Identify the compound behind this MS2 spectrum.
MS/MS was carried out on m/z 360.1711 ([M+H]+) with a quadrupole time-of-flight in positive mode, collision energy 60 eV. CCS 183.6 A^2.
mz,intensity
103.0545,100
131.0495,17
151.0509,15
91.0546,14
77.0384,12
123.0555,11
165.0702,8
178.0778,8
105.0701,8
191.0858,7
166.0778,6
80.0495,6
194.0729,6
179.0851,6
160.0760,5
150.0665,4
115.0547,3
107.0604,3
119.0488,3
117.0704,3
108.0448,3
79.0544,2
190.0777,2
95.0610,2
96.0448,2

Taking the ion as [M+H]+, the neutral mass is 360.1711 - 1.0073 = 359.1638 Da.
Of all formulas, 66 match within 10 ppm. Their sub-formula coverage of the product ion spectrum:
C22H21N3O2 +1.2 ppm, 100%
C19H22FN3O3 -1.9 ppm, 100%
C12H19F2N9O2 +2.4 ppm, 100%
Parsimony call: C22H21N3O2 (+1.2 ppm, RDBE 14) beats C19H22FN3O3, which covers the fragments equally but needs more heteroatom kinds.
My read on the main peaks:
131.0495 C9H7O+, loss of C13H15N3O
123.0555 C6H7N2O+, loss of C16H15NO
103.0545 C8H7+, loss of C14H15N3O2
91.0546 C7H7+, loss of C15H15N3O2; benzyl/tropylium
77.0384 C6H5+, loss of C16H17N3O2; phenyl
Substructures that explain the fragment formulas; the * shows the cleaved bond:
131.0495 *CCc1ccccc1C(*)=O
103.0545 *CCc1ccccc1
91.0546 *Cc1ccccc1
77.0384 *c1ccccc1
Hence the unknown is O=C(c1ccccc1CCc1ccccc1)N1CCc2nc[nH]c(=O)c2C1, corresponding to C22H21N3O2.
